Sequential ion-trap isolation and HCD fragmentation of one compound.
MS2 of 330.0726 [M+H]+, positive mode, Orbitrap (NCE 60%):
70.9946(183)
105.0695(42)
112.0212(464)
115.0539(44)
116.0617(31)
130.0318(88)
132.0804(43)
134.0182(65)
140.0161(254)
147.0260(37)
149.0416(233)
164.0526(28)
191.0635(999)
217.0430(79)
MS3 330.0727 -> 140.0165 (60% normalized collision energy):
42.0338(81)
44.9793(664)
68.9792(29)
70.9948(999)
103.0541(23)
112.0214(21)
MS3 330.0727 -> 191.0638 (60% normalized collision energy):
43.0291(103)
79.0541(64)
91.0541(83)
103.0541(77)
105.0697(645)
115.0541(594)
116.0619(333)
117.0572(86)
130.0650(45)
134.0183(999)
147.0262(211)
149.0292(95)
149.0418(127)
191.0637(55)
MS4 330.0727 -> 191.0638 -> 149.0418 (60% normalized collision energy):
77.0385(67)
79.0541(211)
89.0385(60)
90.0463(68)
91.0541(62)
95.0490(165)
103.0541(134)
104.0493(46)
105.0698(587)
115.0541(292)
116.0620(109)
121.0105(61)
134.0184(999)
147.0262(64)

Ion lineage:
C16H16N3OS2+ -(C10H10N2S)-> C6H6NOS+
C16H16N3OS2+ -(C6H5NOS)-> C10H11N2S+ -(CH2N2)-> C9H9S+
1. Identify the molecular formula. C16H15N3OS2
2. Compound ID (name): 2-(2-METHYL-1,3-THIAZOL-4-YL)-N-(5-METHYL-4-PHENYL-1,3-THIAZOL-2-YL)ACETAMIDE
3. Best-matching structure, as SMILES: Cc1nc(CC(=O)Nc2nc(-c3ccccc3)c(C)s2)cs1
